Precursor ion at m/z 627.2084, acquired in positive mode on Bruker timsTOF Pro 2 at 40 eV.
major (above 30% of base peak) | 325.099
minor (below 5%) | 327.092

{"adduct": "[2M+Na]+", "formula": "C16H18N2O2S"}
